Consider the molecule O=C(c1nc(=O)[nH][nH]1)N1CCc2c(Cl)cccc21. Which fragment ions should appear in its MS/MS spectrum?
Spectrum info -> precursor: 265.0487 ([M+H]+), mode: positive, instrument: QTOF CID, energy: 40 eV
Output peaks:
strong (>30%): 112.0145
medium (5-30%): 84.0193 117.0578 152.0263 153.0339 154.0423
weak (<5%): 69.0081
Collision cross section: 153.3
